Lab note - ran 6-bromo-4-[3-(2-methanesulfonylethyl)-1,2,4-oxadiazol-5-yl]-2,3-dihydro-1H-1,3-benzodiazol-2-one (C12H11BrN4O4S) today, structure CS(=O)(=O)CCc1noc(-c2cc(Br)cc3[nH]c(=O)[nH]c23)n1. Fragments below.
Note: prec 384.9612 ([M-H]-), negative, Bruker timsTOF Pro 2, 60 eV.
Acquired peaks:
{"x": [234.9384,209.9437,197.0479,192.9408,172.0160,130.0171,127.0170,78.9184], "intensity": [22,66,8,8,8,20,21,100], "assignment": ["","C7H3BrN2O-","C10H5N4O-","C7H2BrN2-","","","","Br-"]}
CCS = 179.4
